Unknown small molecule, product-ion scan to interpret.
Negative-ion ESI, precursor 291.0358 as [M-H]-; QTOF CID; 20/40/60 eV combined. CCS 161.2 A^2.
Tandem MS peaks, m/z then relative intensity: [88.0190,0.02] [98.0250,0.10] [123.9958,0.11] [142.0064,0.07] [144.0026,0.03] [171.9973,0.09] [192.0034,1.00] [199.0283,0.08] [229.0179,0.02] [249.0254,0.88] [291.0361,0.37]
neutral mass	292.0426
fragments	249.0254 C9H8ClF2N2O2-; 199.0283 C8H8ClN2O2-; 192.0034 C7H5ClF2NO-; 171.9973 C7H4ClFNO-; 142.0064 C6H5ClNO-; 123.9958 C6H3ClN-; 98.0250 C4H4NO2-
neutral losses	C2H2O (ketene) to 249.0254
formula	C11H11ClF2N2O3
groups	amide; benzene ring; aryl chloride
smiles	C(NC(C)=O)C(=O)Nc1ccc(Cl)c(OC(F)F)c1
